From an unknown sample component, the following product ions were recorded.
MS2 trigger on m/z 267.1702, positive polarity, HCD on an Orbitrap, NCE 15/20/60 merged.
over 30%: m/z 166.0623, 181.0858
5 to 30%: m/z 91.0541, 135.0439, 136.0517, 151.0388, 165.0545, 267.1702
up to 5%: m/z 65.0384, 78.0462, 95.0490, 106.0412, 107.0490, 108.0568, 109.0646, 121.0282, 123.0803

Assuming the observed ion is [M+H]+, M is 267.1702 - 1.0073 = 266.1629 Da.
Tolerance 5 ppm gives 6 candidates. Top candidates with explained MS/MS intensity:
C12H24F2N2S +0.4 ppm, 75%
C14H22N2O3 -0.4 ppm, 100%
C9H23ClN6O +2.8 ppm, 0%
C7H22N8OS -3.0 ppm, 0%
Unlike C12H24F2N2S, C14H22N2O3 can explain m/z 136.0517, namely as C8H8O2+.
Taking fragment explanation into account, C14H22N2O3 ranks highest (-0.4 ppm; RDBE 5).
Diagnostic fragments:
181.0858 C10H13O3+, loss of C4H10N2
166.0623 C9H10O3+, loss of C5H13N2
151.0388 C8H7O3+, loss of C6H16N2
136.0517 C8H8O2+, loss of C6H15N2O
91.0541 C7H7+, loss of C7H16N2O3; benzyl/tropylium
Compound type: Benzenoids > Benzene and substituted derivatives > Phenylmethylamines
On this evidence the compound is Trimetazidine (C14H22N2O3), SMILES C1CNCCN1Cc1ccc(OC)c(OC)c1OC.
